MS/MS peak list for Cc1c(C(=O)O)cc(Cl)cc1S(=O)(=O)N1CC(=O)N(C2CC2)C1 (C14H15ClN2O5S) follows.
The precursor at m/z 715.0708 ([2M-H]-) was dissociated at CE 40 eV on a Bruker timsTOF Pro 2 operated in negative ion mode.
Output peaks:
125.072 14
188.979 3
189.034 100
313.042 46
Ion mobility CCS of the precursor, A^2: 253.3
